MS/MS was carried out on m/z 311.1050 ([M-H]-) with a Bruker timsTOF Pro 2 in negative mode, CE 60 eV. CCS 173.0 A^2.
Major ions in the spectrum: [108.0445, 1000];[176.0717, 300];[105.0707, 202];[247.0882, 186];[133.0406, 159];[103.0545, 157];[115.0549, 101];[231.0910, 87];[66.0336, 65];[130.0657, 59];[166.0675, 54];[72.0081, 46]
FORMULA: C17H16N2O4
SMILES: Cc1ccc(C(=O)N2Cc3ccccc3CC2C(=O)O)c(=O)[nH]1
